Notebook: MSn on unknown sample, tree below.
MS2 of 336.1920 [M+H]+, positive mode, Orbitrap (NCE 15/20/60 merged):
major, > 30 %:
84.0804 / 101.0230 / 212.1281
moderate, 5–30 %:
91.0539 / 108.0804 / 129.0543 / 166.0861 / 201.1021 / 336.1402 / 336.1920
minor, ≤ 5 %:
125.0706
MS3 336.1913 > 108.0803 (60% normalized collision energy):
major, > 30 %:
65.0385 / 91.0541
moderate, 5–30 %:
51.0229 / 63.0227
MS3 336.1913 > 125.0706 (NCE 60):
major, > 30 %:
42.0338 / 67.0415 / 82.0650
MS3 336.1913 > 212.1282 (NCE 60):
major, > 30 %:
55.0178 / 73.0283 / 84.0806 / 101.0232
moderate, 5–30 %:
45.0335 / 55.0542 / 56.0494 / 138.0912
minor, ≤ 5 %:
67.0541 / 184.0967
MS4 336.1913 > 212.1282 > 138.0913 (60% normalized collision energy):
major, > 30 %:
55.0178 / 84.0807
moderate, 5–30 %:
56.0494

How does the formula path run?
C17H26N3O4+ -(C10H16N2O4)-> C7H10N+
C17H26N3O4+ -(C11H17NO3)-> C6H9N2O+
C17H26N3O4+ -(C6H8N2O)-> C11H18NO3+ -(C3H6O2)-> C8H12NO+
FORMULA	C17H25N3O4
SMILES	CCOC(=O)CCC(=O)N1CCCC(Oc2nc(C)cc(C)n2)C1
